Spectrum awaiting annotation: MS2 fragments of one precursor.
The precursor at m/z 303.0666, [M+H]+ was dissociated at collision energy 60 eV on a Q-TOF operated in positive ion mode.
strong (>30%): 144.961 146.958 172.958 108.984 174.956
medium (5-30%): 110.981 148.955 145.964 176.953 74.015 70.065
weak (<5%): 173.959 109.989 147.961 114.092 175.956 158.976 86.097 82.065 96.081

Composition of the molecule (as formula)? C13H16Cl2N2O2. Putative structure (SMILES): CN1CCOC(CNC(=O)c2ccc(Cl)cc2Cl)C1.
